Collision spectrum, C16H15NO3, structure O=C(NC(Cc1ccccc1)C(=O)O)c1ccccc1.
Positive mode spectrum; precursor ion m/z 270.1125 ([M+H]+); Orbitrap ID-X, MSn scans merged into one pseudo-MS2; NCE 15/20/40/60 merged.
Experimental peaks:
270.1126,4 / 224.1071,24 / 120.0806,43 / 105.0333,100 / 103.0541,26 / 95.0490,33 / 93.0698,2 / 91.0541,7 / 77.0385,52 / 53.0385,4 / 51.0229,56
